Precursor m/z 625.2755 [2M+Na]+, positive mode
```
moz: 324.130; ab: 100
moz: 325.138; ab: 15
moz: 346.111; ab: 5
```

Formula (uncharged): C16H19N3O3
Which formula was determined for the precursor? C32H38N6NaO6+
MS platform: Bruker timsTOF Pro 2
CE: 20 eV
Collision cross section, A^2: 245.7
